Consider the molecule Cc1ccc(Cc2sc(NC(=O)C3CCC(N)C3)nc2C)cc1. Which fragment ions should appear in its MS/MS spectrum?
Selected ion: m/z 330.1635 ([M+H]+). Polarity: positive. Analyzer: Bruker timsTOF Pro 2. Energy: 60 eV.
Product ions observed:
strong (>30%): 105.071 [C8H9+] 219.096 [C12H15N2S+]
medium (5-30%): 77.039 [C6H5+] 79.055 [C6H7+] 103.055 [C8H7+] 112.076 [C6H10NO+] 128.063 144.083 145.089
weak (<5%): 127.033 [C5H7N2S+] 142.078 143.086
